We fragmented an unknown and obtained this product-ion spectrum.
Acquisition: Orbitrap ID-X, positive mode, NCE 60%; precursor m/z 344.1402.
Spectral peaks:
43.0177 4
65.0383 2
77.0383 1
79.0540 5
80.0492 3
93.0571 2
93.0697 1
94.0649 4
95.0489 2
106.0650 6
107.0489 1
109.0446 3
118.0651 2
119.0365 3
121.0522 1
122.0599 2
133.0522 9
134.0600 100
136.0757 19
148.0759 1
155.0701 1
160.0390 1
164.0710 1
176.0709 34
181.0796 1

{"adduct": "[M+H]+", "neutral_mass": "343.1332", "precursor_ion": "C18H19FN3O3+", "fragments": "176.0709 C10H10NO2+, 136.0757 C8H10NO+, 134.0600 C8H8NO+", "diagnostic_ions": "109.0446 = fluorobenzyl", "formula": "C18H18FN3O3", "rdbe": "11", "groups": "urea, benzene ring, furan, aryl fluoride", "smiles": "Cc1noc(C)c1-c1ccc(CNC(=O)NCc2ccc(F)cc2)o1"}
